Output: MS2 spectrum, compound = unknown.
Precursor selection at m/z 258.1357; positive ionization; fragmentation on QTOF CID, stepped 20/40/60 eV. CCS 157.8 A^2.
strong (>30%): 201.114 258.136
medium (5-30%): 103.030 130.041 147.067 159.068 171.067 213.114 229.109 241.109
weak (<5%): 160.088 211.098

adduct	[M+H]+
neutral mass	257.1277
fragments	241.109 C13H13N4O+, 229.109 C12H13N4O+, 213.114 C12H13N4+, 201.114 C11H13N4+, 171.067 C9H7N4+, 159.068 C8H7N4+, 147.067 C7H7N4+, 130.041 C7H4N3+
neutral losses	H3N (ammonia) to 241.109; CH3NO (formamide (or NH3 + CO)) to 213.114
formula	C13H15N5O
groups	lactam; aniline nitrogen; pyridine
name	4,4-dimethyl-3-({pyrido[2,3-b]pyrazin-6-yl}amino)pyrrolidin-2-one
smiles	c1cc(NC2C(=O)NCC2(C)C)nc2nccnc12
